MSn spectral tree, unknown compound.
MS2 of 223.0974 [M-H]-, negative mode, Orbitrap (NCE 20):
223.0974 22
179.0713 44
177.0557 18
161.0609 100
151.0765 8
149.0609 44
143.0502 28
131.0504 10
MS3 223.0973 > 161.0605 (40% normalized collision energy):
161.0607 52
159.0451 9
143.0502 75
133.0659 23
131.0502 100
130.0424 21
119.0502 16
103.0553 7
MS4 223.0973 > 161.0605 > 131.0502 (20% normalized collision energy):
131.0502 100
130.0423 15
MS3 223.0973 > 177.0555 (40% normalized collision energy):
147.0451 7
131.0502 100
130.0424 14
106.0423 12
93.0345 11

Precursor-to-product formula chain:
C12H15O4- -(C2H6O2)-> C10H9O2- -(CH2O)-> C9H7O-
C12H15O4- -(C2H6O)-> C10H9O3-
Give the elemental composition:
C12H16O4
NPClassifier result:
Polyketides / Aromatic polyketides
Which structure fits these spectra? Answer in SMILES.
CC(O)C(O)C=Cc1cccc(O)c1CO
Proposed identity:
Sordariol
Source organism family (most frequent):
Sordariaceae
